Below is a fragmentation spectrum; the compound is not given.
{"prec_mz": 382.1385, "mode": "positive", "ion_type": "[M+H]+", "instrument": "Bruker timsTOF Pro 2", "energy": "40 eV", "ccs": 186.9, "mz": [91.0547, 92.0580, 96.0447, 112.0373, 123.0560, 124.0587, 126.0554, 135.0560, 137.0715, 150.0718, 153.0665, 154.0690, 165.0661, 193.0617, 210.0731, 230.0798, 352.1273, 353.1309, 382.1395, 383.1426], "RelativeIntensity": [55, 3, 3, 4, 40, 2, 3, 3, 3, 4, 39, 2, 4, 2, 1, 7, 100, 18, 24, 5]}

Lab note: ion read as [M+H]+, so M = 382.1385 - 1.0073 = 381.1312 Da.
Note: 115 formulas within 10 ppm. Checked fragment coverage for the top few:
C19H22F2NO3P +1.8 ppm, 95%
C13H24FN5O3S2 +2.0 ppm, 98%
C13H24N3O8P +2.9 ppm, 96%
C18H18F3N3O3 +3.1 ppm, 98%
The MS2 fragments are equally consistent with C18H18F3N3O3 and with C13H24FN5O3S2; C18H18F3N3O3 is the formula (+3.1 ppm, RDBE 10).
Key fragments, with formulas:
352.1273 C17H17F3N3O2+, loss of formaldehyde (CH2O)
230.0798 C11H11F3NO+, loss of C7H8N2O2
165.0661 C8H9N2O2+, loss of C10H10F3NO
150.0718 C9H9FN+, loss of C9H10F2N2O3
112.0373 C3H5F3N+, loss of C15H14N2O3
91.0547 C7H7+, loss of C11H12F3N3O3; benzyl/tropylium
Fragment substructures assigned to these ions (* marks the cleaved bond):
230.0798 *CC(=O)N(Cc1ccccc1)CC(F)(F)F
165.0661 *Cn1cnc2c(c1=O)COCC2
112.0373 *CN(*)CC(F)(F)F
91.0547 *Cc1ccccc1
Final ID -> O=C(Cn1cnc2c(c1=O)COCC2)N(Cc1ccccc1)CC(F)(F)F | C18H18F3N3O3
